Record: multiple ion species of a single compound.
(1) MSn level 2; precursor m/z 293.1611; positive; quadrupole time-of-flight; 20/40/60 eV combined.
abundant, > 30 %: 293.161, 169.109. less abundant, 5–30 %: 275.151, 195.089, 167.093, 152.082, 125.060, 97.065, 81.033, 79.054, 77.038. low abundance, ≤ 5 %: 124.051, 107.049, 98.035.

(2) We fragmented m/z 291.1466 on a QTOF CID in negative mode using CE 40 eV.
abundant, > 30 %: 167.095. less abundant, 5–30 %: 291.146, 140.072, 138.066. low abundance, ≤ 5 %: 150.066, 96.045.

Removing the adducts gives 292.1538 from 293.1611 as [M+H]+; 292.1539 from 291.1466 as [M-H]-.
Q: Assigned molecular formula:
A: C14H20N4O3
Q: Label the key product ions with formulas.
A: from the [M+H]+ precursor, 195.089 C8H11N4O2+; 169.109 C7H13N4O+; 152.082 C7H10N3O+; 79.054 C6H7+; 77.038 C6H5+
Q: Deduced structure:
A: O=C(C1CC2CCC1O2)N1CCC(c2n[nH]c(=O)[nH]2)CC1
